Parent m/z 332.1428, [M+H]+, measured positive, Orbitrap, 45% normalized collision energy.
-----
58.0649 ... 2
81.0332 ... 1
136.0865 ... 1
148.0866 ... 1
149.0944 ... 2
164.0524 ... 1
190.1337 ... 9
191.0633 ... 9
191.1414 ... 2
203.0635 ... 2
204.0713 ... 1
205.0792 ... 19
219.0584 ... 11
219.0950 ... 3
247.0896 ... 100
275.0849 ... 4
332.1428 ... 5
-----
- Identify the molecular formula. C17H21N3O2S
- Which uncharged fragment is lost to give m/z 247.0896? C4H7NO
- What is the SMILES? CCc1cccc2sc(N3CCOC(C(=O)NC4CC4)C3)nc12
